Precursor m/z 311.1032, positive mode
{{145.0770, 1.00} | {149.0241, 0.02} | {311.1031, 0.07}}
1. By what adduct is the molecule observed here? [M+H]+
2. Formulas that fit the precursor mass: C17H14N2O4 (+1.8 ppm), C15H19O5P (-3.5 ppm), C16H17F2O2P (+8.1 ppm); 59 CHNOPSFCl formulas within 10 ppm
3. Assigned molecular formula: C17H14N2O4
4. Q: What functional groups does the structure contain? ester; benzene ring; pyridine; imidazole
5. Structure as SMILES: Cc1ccc2nc(COC(=O)c3ccc4c(c3)OCO4)cn2c1
6. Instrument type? Bruker timsTOF Pro 2
7. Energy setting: 20 eV
8. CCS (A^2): 174.7
